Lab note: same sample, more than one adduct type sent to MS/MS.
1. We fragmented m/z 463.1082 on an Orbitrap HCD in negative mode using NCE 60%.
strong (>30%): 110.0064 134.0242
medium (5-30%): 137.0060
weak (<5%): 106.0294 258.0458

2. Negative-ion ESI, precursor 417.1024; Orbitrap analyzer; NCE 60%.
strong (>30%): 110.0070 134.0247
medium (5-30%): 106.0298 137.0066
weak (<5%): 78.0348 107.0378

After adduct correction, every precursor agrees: 418.1100 from 463.1082 as [M+HCOO]-; 418.1097 from 417.1024 as [M-H]-.
Proposed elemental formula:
C22H18N4O3S
Determine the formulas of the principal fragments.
from the [M+HCOO]- precursor, 137.0060 C7H5OS-; 134.0242 C7H4NO2-; 110.0064 C5H4NS-
Any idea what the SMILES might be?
O=C(CSc1ccncc1)Nc1ccc(OCc2nnc(-c3ccccc3)o2)cc1
Can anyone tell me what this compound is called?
N-{4-[(5-PHENYL-1,3,4-OXADIAZOL-2-YL)METHOXY]PHENYL}-2-(PYRIDIN-4-YLSULFANYL)ACETAMIDE
